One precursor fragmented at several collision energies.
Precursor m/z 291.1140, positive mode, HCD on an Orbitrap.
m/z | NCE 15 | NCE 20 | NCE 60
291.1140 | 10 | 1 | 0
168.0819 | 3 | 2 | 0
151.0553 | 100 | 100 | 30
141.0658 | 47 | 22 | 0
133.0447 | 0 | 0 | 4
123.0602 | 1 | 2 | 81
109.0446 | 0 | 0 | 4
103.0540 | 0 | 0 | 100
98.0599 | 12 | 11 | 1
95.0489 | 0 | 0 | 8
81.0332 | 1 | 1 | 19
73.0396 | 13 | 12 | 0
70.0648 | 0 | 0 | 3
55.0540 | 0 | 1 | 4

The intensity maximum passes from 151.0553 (C9H8FO+) at low energy to 103.0540 (C8H7+) at high energy.
- By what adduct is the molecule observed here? [M+H]+
- Neutral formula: C15H15FN2O3
- Annotation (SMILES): O=C(NCc1ccoc1)NC1CCOc2ccc(F)cc21
